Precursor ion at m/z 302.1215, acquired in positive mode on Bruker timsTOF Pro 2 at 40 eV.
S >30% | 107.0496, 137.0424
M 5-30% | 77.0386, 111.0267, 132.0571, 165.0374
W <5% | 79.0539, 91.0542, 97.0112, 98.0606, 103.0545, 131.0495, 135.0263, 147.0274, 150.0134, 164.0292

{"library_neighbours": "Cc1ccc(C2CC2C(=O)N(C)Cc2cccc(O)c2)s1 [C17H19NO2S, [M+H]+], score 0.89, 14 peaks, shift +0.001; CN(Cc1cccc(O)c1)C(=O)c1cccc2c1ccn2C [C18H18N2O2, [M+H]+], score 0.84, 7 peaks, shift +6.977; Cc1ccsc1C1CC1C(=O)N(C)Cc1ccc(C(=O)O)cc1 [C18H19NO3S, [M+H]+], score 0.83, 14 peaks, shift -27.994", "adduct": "[M+H]+", "formula": "C17H19NO2S", "name": "N-[(4-hydroxyphenyl)methyl]-N-methyl-2-(3-methylthiophen-2-yl)cyclopropane-1-carboxamide", "smiles": "Cc1ccsc1C1CC1C(=O)N(C)Cc1ccc(O)cc1"}
